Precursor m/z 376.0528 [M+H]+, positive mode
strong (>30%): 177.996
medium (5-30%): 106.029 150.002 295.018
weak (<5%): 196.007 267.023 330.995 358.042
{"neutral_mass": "375.0444", "candidate_formulas": "C11H18FNO8S2 (-0.7 ppm), C10H14ClN9OS2 (+1.1 ppm), C17H14ClN3O3S (+2.9 ppm), C10H14ClF3N5O3P (-5.2 ppm), C19H15Cl2NO3 (+7.0 ppm); 164 CHNOPSFCl formulas within 10 ppm", "formula": "C17H14ClN3O3S", "neutral_losses": "H2O (water) to 358.042; C2H7N (dimethylamine or ethylamine) to 330.995", "smiles": "CN(C)C(=O)c1ccc(Cl)c(NC(=O)c2csc(-c3ccco3)n2)c1", "name": "N-[2-chloro-5-(dimethylcarbamoyl)phenyl]-2-(furan-2-yl)-1,3-thiazole-4-carboxamide", "instrument": "Bruker timsTOF Pro 2", "collision_energy": "40 eV", "ccs": "189.5"}
